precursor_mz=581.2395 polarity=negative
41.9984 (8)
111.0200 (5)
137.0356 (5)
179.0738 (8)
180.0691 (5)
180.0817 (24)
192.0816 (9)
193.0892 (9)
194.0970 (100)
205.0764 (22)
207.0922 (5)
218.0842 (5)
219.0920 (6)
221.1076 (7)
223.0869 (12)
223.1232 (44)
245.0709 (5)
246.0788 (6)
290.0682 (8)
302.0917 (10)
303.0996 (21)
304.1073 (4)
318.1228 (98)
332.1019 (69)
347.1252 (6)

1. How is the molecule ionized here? [M-H]-
2. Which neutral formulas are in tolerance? C33H34N4O6 (-1.8 ppm), C25H36ClFN8O5 (-2.3 ppm), C31H34ClF3N6 (-3.1 ppm), C23H43N4O9PS (-3.5 ppm); 272 CHNOPSFCl formulas within 5 ppm
3. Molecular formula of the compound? C33H34N4O6
4. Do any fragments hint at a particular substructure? 41.9984 = cyanate
5. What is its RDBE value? 19
6. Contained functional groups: lactam; alcohol; methoxy; aniline nitrogen; benzene ring; indole; piperazine
7. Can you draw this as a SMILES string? COC1C2(O)C(=O)N3C=CC(C)(C)c4[nH]c5ccccc5c4C=C3C(=O)N2C23C(CO)C(C)(C)N2c2ccccc2C13O
8. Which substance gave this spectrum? Okaramine D
9. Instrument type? Orbitrap ID-X, MSn scans merged into one pseudo-MS2
10. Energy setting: NCE 20/40/45/60 merged
